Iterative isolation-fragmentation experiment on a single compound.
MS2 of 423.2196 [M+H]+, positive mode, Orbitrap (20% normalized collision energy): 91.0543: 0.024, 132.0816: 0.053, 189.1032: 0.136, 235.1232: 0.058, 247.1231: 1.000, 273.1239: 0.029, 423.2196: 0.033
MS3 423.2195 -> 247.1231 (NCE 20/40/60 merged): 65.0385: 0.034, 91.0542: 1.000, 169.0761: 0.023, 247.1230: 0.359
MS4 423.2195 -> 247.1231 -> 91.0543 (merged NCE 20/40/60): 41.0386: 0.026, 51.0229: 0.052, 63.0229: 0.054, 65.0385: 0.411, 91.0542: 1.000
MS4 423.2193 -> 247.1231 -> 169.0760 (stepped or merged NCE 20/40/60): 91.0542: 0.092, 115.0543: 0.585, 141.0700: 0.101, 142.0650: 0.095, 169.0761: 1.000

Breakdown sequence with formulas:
C24H28FN4O2+ -(C7H13FN2O2)-> C17H15N2+ -(C10H8N2)-> C7H7+
C24H28FN4O2+ -(C7H13FN2O2)-> C17H15N2+ -(C6H6)-> C11H9N2+
So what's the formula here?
C24H27FN4O2
Compound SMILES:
c1(-c2ccccc2)nn(Cc2ccccc2)cc1CNC(=O)CN1CCC(F)(CO)C1
